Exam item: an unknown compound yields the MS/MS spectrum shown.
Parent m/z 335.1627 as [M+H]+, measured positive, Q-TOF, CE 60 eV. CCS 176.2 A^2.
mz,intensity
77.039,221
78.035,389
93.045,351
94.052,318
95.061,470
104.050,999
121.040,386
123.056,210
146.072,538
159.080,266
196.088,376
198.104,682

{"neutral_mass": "334.1542", "precursor_ion": "C18H19N6O+", "fragments": "198.104 C12H12N3+; 146.072 C8H8N3+; 95.061 C5H7N2+", "diagnostic_ions": "77.039 = phenyl", "formula": "C18H18N6O", "rdbe": "13", "groups": "amide, benzene ring, pyrrolidine", "smiles": "Cc1nnccc1C(=O)N1CCCC1c1nc(-c2ccccc2)n[nH]1"}
